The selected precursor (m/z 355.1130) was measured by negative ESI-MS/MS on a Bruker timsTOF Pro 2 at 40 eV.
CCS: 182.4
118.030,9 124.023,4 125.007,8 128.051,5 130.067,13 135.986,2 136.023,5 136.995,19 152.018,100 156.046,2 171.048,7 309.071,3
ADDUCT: [M-H]-
FORMULA: C19H20N2O3S
FRAGMENTS: 171.048 C8H11O2S-; 152.018 C7H6NOS-; 136.023 C7H6NS-; 130.067 C9H8N-; 128.051 C9H6N-; 125.007 C6H5OS-; 124.023 C6H6NS-
SMILES: C(C(=O)Nc1sc(CC)cc1C(=O)OCC)c1c[nH]c2ccccc12
